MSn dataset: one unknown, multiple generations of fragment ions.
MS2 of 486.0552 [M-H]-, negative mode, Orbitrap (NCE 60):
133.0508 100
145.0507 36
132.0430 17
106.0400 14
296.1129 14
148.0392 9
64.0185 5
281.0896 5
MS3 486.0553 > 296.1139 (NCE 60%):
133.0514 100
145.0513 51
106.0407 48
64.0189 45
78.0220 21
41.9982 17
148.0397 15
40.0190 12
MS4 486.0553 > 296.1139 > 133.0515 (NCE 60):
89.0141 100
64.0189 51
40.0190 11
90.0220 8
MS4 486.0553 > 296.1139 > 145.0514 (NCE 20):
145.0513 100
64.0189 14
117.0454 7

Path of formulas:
C22H18Cl2N5O2S- -(C7H4Cl2S)-> C15H14N5O2- -(C9H9NO2)-> C6H5N4-
C22H18Cl2N5O2S- -(C7H4Cl2S)-> C15H14N5O2- -(C8H9NO2)-> C7H5N4-
{"formula": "C22H19Cl2N5O2S", "smiles": "COc1ccc(C(=O)NCCc2nnc3ccc(SCc4ccc(Cl)cc4Cl)nn23)cc1"}
